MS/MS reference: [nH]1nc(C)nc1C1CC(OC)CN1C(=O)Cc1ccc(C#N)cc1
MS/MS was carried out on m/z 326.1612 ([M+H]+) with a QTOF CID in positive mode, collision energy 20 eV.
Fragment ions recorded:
mz,intensity
74.0616,3
84.0565,2
100.0767,3
110.0719,5
134.0719,20
151.0989,11
183.1247,65
217.0977,31
294.1356,12
308.1513,2
326.1617,100
Ion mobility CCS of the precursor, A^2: 182.4
